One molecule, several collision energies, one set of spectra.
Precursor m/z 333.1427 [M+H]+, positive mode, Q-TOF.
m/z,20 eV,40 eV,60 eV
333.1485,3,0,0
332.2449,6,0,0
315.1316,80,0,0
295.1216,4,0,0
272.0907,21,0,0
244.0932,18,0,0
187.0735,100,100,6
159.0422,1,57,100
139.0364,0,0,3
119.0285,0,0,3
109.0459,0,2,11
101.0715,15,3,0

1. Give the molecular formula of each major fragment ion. 315.1316 C15H18F3N2O2+, 272.0907 C13H13F3NO2+, 187.0735 C10H10F3+, 101.0715 C4H9N2O+
2. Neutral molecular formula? C15H19F3N2O3
3. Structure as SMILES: C(C)(C)(C(=O)NCC(=O)NCCO)c1cccc(C(F)(F)F)c1
